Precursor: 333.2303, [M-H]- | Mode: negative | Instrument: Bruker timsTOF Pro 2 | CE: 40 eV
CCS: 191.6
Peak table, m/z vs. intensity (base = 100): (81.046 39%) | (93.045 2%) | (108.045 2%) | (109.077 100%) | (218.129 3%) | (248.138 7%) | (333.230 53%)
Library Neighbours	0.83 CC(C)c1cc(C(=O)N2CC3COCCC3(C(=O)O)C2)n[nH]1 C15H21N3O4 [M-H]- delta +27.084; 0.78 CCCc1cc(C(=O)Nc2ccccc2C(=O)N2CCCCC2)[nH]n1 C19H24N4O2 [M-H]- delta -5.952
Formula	C18H30N4O2
Groups	amide, tertiary amine, piperidine, pyrazole
Smiles	CCCc1cc(C(=O)NCC2(N3CCCCC3)CCOCC2)[nH]n1
